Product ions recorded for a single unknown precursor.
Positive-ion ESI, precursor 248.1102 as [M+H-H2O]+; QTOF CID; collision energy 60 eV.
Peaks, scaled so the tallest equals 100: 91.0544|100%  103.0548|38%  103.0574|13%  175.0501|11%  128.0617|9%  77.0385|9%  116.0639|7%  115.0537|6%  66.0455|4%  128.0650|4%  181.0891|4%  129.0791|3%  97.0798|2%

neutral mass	265.1136
diagnostic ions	77.0385 = phenyl
formula	C14H19NO2S
rdbe	6
name	N-(2-methanesulfinylethyl)-1-phenylcyclobutane-1-carboxamide
smiles	CS(=O)CCNC(=O)C1(c2ccccc2)CCC1
